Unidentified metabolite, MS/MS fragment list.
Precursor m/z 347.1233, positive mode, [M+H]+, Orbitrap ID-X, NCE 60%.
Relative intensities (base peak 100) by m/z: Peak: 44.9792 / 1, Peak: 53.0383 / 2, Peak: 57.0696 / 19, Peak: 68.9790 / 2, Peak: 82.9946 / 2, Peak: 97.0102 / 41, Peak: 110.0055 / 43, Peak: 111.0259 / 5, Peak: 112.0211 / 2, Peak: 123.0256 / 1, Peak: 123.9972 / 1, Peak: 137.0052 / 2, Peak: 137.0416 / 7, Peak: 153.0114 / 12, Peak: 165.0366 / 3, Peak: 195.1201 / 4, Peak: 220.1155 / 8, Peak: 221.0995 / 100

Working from [M+H]+: M = 347.1233 - 1.0073 = 346.1160 Da.
Formula: C18H22N2OS2, -3.8 ppm, RDBE 9 (one of 43 candidates at 5 ppm).
Explaining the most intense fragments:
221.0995 C13H17OS+, loss of C5H6N2S
153.0114 C6H5N2OS+, loss of C12H18S
110.0055 C5H4NS+, loss of C13H19NOS
97.0102 C5H5S+, loss of C13H18N2OS
57.0696 C4H9+, loss of C14H14N2OS2; butyl cation
What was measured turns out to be c1(C(=O)NN=Cc2cccs2)csc2c1CCC(C(C)(C)C)C2, i.e. C18H22N2OS2.
